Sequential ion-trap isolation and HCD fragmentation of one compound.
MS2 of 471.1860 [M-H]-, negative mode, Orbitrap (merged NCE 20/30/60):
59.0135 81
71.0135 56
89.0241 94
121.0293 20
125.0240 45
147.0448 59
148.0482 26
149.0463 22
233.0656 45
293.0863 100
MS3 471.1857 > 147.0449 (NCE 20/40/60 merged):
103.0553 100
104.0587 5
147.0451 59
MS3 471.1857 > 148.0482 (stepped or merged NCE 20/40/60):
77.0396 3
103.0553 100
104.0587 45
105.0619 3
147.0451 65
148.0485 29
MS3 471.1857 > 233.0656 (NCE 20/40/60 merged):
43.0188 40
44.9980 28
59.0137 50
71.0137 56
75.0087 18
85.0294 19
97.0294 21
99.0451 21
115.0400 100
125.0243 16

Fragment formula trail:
C22H31O11- -(C13H24O9)-> C9H7O2-
C22H31O11- -(C13H18O4)-> C9H13O7-
- Empirical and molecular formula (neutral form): C22H32O11
- What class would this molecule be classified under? Organooxygen compounds / Carbohydrates and carbohydrate conjugates
- Compound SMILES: CC(C)=CCc1cc(OC2OC(COC3OCC(O)(CO)C3O)C(O)C(O)C2O)ccc1O
